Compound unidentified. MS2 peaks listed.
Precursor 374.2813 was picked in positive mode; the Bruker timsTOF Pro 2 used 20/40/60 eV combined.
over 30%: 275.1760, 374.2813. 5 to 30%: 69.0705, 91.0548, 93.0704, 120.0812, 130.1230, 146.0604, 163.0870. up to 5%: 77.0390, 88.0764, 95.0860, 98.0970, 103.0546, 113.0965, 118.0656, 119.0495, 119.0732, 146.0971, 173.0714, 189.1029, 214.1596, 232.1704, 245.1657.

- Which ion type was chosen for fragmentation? [M+H]+
- What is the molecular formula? C22H35N3O2
- Elucidated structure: c1cc(CNC(=O)NC2CC(C)OC(C)C2)ccc1CN1CCCCC1C
